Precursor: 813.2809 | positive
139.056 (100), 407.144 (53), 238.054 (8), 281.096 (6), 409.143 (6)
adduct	[2M+H]+
neutral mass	406.1363
formula	C20H23FN2O4S
name	N-[(3-fluoro-4-methoxyphenyl)methyl]-N-methyl-3-(pyrrolidine-1-sulfonyl)benzamide
smiles	c1ccc(S(=O)(=O)N2CCCC2)cc1C(=O)N(C)Cc1ccc(OC)c(F)c1
instrument	Bruker timsTOF Pro 2
collision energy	40 eV
ccs	275.3
